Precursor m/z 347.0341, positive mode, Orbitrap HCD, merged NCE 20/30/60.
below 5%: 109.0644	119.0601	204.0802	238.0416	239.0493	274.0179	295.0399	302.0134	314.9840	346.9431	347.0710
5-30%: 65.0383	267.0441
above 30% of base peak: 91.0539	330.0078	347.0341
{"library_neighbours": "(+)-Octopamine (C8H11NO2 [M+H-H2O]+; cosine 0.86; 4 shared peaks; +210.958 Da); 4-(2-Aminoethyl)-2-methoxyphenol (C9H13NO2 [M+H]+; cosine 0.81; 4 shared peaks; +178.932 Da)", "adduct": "[M+H]+", "neutral_mass": "346.0276", "candidate_formulas": "C10H13F3N2O4S2 (-0.2 ppm), C17H12Cl2N2O2 (-2.2 ppm), C18H7ClN4O2 (+3.1 ppm), C11H14F3O5PS (+4.8 ppm), C15H11Cl2F3N2 (+4.9 ppm); 73 CHNOPSFCl formulas within 5 ppm", "formula": "C17H12Cl2N2O2", "precursor_ion": "C17H13Cl2N2O2+", "fragments": "330.0078 C17H10Cl2NO2+; 314.9840 C16H7Cl2NO2+; 274.0179 C15H10Cl2N+; 91.0539 C7H7+", "smiles": "Cc1ccc(N=c2oc3c(Cl)cc(Cl)cc3cc2C(N)=O)cc1"}
